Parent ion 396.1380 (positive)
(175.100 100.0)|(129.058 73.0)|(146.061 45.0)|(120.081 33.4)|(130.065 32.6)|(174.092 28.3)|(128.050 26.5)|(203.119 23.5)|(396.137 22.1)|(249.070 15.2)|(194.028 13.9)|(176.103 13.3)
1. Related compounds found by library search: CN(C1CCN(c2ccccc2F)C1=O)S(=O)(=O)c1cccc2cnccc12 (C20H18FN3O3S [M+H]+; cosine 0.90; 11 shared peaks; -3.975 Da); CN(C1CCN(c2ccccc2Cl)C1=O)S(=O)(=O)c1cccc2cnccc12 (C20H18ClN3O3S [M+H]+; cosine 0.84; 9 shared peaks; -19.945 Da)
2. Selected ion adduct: [M+H]+
3. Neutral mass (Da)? 395.1304
4. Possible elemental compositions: C21H21N3O3S (+0.9 ppm), C12H21F4N3O7 (-2.1 ppm), C13H22FN5O6S (+8.2 ppm), C16H19ClFN7O2 (+8.7 ppm); 140 CHNOPSFCl formulas within 10 ppm
5. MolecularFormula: C21H21N3O3S
6. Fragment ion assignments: 175.100 C11H13NO+; 146.061 C9H8NO+; 129.058 C9H7N+
7. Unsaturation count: 13
8. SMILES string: Cc1cccc(N2CCC(N(C)S(=O)(=O)c3cccc4cnccc34)C2=O)c1
9. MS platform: Bruker timsTOF Pro 2
10. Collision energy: 40 eV
11. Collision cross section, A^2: 195.8
